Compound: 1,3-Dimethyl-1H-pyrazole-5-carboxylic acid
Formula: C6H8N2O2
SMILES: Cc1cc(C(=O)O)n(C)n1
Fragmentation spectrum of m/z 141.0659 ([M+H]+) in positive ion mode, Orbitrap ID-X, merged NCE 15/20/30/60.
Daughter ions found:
41.0260 (3), 42.0338 (8), 54.0337 (2), 56.0493 (10), 86.0033 (5), 97.0757 (33), 141.0656 (100)
